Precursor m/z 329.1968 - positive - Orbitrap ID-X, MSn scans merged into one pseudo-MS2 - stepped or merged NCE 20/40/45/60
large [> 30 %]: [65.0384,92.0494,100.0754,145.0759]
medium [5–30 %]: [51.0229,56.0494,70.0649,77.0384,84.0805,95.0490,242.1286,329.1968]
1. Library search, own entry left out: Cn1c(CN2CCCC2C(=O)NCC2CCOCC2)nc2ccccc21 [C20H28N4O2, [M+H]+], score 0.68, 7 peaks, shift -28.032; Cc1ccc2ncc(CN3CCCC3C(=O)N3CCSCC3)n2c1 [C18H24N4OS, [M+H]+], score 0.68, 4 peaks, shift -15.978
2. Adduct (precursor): [M+H]+
3. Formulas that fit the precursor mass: C10H28N6O4S (+0.8 ppm), C18H24N4O2 (-1.2 ppm), C13H27F3N4S (-4.0 ppm), C12H30Cl2N6 (-4.2 ppm); 17 CHNOPSFCl formulas within 5 ppm
4. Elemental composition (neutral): C18H24N4O2
5. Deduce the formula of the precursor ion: C18H25N4O2+
6. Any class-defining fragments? 100.0754 = methylene-morpholinium; 77.0384 = phenyl; 70.0649 = pyrrolinium (proline/pyrrolidine immonium)
7. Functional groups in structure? amide; tertiary amine; benzene ring; morpholine; pyrrolidine; imidazole
8. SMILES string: O=C(Cn1c(CN2CCOCC2)nc2ccccc21)N1CCCC1
